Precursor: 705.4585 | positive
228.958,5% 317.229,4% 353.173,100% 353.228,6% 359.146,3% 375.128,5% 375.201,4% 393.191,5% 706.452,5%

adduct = [2M+H]+
formula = C21H28N4O
instrument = Bruker timsTOF Pro 2
collision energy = 40 eV
ccs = 267.1
